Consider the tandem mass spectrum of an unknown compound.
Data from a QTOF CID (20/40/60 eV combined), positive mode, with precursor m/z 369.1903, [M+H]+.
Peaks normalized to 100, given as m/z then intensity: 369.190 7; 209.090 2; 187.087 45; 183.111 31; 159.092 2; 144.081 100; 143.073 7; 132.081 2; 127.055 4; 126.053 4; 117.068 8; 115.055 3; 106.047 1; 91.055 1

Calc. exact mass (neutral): 368.1824
State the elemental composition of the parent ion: C18H24F3N4O+
Interpreted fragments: 187.087 C11H11N2O+, 183.111 C7H14F3N2+, 144.081 C10H10N+
Label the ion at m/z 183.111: C7H14F3N2+
From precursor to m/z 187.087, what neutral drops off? C7H13F3N2
Suggest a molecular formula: C18H23F3N4O
Rings/DBs: 8
Please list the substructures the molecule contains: tertiary amine; urea; benzene ring; indole; piperazine; trifluoromethyl
Elucidated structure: CC1CN(C(=O)NCCc2cc3ccccc3[nH]2)CCN1CC(F)(F)F
